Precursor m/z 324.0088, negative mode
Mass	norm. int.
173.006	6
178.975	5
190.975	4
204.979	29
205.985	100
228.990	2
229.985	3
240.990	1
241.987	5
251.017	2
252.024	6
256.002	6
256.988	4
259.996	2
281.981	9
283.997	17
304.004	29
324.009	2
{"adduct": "[M-H]-", "candidate_formulas": "C13H9F2N3OS2 (+1.7 ppm), C13H12NO5PS (-4.0 ppm), C8H15F3NO3PS2 (-6.9 ppm); 86 CHNOPSFCl formulas within 10 ppm", "formula": "C13H9F2N3OS2", "precursor_ion": "C13H8F2N3OS2-", "fragments": "304.004 C13H7FN3OS2-; 283.997 C13H6N3OS2-; 205.985 C8H4N3S2-; 190.975 C8H3N2S2-", "neutral_losses": "FH (hydrogen fluoride) to 304.004", "rdbe": "10", "smiles": "O=C(Nc1nc2ccc3scnc3c2s1)C1CC(F)(F)C1", "instrument": "Bruker timsTOF Pro 2", "collision_energy": "40 eV", "ccs": "170.3"}
